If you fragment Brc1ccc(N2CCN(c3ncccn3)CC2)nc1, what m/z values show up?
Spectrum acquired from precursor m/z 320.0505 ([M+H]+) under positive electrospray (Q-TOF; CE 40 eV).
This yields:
strong (>30%): 122.072 198.987
medium (5-30%): 80.050 95.061 119.061 148.088 155.945
